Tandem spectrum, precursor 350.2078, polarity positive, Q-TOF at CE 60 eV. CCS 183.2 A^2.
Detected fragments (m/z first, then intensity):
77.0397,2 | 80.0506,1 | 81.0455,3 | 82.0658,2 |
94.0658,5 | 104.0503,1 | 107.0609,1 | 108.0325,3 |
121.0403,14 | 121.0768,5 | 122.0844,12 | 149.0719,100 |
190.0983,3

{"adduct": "[M+H]+", "formula": "C18H27N3O4", "smiles": "CCOC1CC(NC(=O)c2cnn3c2CCCC3)(C(=O)OC)C1(C)C"}
